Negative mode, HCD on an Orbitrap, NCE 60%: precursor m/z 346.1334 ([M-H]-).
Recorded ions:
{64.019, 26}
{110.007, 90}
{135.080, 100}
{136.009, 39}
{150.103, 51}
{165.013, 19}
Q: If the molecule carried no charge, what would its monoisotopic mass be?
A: 347.1416
Q: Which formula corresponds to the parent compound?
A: C16H21N5O2S
Q: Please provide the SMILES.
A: Cc1ccc(NC(=O)NCc2nc3c(s2)COCC3)c(N(C)C)n1
